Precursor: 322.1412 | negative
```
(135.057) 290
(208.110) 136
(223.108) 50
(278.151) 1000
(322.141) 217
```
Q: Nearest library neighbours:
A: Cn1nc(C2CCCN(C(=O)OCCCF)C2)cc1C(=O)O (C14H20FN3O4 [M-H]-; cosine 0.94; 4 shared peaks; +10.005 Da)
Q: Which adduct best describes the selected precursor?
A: [M-H]-
Q: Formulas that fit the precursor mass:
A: C11H17F4N7 (+1.0 ppm), C15H21N3O5 (+1.1 ppm), C10H21F4N3O4 (+5.1 ppm), C13H18FN7O2 (-6.6 ppm), C12H25N3O5S (-9.3 ppm); 33 CHNOPSFCl formulas within 10 ppm
Q: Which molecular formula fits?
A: C15H21N3O5
Q: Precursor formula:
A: C15H20N3O5-
Q: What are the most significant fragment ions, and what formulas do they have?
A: 278.151 C14H20N3O3-; 208.110 C10H14N3O2-; 135.057 C7H7N2O-
Q: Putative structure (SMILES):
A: C1CC(OC(=O)N2CCCC(c3cc(C(=O)O)n(C)n3)C2)CO1
Q: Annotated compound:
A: 1-methyl-3-{1-[(oxolan-3-yloxy)carbonyl]piperidin-3-yl}-1H-pyrazole-5-carboxylic acid
Q: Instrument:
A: Bruker timsTOF Pro 2
Q: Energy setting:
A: 20/40 eV combined
Q: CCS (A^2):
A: 186.3
